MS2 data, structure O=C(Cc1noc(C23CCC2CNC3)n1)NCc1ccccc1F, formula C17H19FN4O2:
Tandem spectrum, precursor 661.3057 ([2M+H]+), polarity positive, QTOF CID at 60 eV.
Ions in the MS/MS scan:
96.081 12 C6H10N+
109.045 100 C7H6F+
124.076 9
178.099 8
208.088 8 C10H11FN3O+
220.087 3 C14H10N3+
221.103 10 C10H13N4O2+
331.157 64 C17H20FN4O2+
Collision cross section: 250.9
